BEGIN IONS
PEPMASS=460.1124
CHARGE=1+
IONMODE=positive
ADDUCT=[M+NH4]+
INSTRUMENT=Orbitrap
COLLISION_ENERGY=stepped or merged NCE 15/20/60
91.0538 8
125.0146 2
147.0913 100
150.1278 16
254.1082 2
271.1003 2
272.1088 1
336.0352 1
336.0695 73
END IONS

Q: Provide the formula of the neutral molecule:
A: C19H23ClN2O4S2
Q: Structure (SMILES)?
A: CCCS(=O)(=O)N1CCCc2cc(NS(=O)(=O)Cc3ccccc3Cl)ccc21
